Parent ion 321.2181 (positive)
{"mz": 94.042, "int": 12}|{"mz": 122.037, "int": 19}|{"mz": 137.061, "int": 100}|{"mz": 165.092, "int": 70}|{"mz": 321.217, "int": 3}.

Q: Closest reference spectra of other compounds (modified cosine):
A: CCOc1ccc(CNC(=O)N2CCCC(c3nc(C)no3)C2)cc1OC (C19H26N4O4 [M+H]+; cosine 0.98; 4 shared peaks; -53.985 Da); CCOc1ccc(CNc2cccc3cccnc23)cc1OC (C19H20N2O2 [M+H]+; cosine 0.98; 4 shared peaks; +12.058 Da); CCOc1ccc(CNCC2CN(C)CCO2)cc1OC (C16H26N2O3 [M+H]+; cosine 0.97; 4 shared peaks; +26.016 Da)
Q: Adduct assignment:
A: [M+H]+
Q: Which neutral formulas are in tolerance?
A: C18H28N2O3 (+2.6 ppm), C17H33ClO3 (-3.1 ppm), C18H31ClF2 (+8.1 ppm); 15 CHNOPSFCl formulas within 10 ppm
Q: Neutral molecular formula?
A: C18H28N2O3
Q: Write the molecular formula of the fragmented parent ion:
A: C18H29N2O3+
Q: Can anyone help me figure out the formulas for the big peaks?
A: 165.092 C10H13O2+, 137.061 C8H9O2+, 122.037 C7H6O2+, 94.042 C6H6O+
Q: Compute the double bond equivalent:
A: 6
Q: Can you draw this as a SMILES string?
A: CCOc1ccc(CNCC2CN(C3CC3)CCO2)cc1OC
Q: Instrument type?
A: Bruker timsTOF Pro 2
Q: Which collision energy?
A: 20/40/60 eV combined
Q: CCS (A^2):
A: 182.9
